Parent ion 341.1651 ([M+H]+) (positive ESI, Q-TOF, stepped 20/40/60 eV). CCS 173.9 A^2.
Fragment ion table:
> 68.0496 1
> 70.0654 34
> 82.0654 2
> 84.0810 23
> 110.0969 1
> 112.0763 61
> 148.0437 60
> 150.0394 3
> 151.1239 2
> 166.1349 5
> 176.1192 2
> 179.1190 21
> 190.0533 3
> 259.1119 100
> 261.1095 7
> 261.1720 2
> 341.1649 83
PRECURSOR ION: C15H25N4O3S+
FORMULA: C15H24N4O3S
RDBE: 6
SMILES: N1(S(C)(=O)=O)CCCC1C(=O)N1CCCC1Cn1cc(C)cn1
NAME: 1-{[1-(1-methanesulfonylpyrrolidine-2-carbonyl)pyrrolidin-2-yl]methyl}-4-methyl-1H-pyrazole
